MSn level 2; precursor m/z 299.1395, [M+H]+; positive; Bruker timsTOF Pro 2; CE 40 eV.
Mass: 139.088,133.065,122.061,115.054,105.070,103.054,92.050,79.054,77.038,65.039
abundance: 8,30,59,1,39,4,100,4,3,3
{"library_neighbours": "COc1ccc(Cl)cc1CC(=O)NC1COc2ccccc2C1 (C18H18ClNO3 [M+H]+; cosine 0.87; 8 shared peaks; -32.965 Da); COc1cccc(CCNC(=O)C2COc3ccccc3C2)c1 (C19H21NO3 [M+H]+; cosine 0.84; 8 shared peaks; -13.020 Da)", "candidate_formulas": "C17H18N2O3 (+1.6 ppm), C8H23N6O2PS (-6.2 ppm), C10H15FN8O2 (+6.8 ppm), C9H23ClN6OS (-6.8 ppm); 34 CHNOPSFCl formulas within 10 ppm", "formula": "C17H18N2O3", "rdbe": "10", "smiles": "COc1cccnc1CNC(=O)C1COc2ccccc2C1"}
